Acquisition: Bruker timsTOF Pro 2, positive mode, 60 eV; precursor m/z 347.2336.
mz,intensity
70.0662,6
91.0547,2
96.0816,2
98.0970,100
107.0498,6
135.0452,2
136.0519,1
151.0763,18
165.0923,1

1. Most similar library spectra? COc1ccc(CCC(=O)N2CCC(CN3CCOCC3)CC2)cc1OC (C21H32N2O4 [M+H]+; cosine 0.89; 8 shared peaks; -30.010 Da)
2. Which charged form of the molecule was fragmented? [M+H]+
3. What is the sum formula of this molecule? C20H30N2O3
4. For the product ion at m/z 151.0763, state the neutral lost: C11H20N2O
5. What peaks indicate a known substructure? 107.0498 = hydroxybenzyl
6. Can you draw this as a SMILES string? COc1ccc(CCC2CCCCN2CC(=O)N2CCC2)cc1OC
